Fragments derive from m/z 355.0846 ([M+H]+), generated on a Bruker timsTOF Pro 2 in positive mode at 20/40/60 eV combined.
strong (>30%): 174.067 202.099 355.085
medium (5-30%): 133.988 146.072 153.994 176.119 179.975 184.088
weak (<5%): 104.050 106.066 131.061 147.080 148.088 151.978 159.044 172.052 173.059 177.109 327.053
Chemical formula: C15H13F3N4OS. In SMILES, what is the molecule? c1(C)ccc2c(c1)nc(NC(=O)c1csc(C(F)(F)F)n1)n2CC.
